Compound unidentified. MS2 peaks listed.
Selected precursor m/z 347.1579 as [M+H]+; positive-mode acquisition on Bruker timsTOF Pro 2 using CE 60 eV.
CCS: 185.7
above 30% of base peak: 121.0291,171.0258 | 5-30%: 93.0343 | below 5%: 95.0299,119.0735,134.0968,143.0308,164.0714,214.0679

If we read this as [M+H]+, the neutral should be 347.1579 - 1.0073 = 346.1506 Da.
Formula: C19H20F2N2O2, +3.9 ppm, RDBE 10 (one of 66 candidates at 10 ppm).
Fragment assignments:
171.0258 C8H5F2O2+, loss of C11H16N2
121.0291 C7H5O2+, loss of C12H16F2N2
Rough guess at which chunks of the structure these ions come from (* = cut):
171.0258 *C(=O)c1ccc(OC(F)F)cc1
121.0291 *Oc1ccc(C(*)=O)cc1
These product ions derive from c1cccc(C2CN(C)CCN2C(=O)c2ccc(OC(F)F)cc2)c1, molecular formula C19H20F2N2O2.
